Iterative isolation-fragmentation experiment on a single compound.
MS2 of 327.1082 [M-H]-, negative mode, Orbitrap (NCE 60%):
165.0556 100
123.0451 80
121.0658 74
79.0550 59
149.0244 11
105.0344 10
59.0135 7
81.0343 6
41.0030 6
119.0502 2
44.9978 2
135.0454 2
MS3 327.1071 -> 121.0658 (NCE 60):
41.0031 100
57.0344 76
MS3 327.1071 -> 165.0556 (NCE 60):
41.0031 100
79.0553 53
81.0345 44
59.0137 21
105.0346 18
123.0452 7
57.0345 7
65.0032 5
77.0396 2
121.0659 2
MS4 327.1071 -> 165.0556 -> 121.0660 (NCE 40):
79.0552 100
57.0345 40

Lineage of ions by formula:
C15H19O8- -(C7H10O7)-> C8H9O-
C15H19O8- -(C6H10O5)-> C9H9O3- -(CO2)-> C8H9O-
Question: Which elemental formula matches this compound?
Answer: C15H20O8
Question: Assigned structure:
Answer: CC(=O)c1c(C)cc(OC2OC(CO)C(O)C(O)C2O)cc1O
